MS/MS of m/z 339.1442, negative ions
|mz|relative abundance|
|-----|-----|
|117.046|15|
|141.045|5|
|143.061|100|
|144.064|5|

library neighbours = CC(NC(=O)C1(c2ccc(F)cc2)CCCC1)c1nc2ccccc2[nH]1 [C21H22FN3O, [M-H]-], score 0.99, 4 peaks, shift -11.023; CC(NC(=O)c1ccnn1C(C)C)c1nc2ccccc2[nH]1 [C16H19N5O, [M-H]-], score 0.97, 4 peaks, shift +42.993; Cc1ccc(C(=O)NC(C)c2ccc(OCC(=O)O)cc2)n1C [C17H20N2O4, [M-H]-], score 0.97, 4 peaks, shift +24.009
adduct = [M-H]-
neutral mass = 340.1511
candidate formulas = C16H19F3N4O (+1.1 ppm), C15H29FO3S2 (-8.1 ppm), C15H21FN4O4 (-9.4 ppm); 53 CHNOPSFCl formulas within 10 ppm
formula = C16H19F3N4O
rdbe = 8
name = N-[1-(1H-1,3-benzodiazol-2-yl)ethyl]-3-(trifluoromethyl)piperidine-1-carboxamide
smiles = c12ccccc1nc(C(C)NC(=O)N1CCCC(C(F)(F)F)C1)[nH]2
instrument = Bruker timsTOF Pro 2
collision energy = 60 eV
ccs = 179.9
